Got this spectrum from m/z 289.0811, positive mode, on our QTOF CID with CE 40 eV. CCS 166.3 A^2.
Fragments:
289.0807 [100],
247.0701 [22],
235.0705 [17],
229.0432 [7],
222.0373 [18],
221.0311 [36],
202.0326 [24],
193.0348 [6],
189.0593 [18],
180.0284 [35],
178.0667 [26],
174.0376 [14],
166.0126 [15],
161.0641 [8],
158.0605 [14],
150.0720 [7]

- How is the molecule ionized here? [M+H]+
- Deduce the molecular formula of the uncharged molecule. C15H13FN2OS
- Putative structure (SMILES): O=C1CCc2cc(-c3csc(C4CC4)n3)c(F)cc2N1
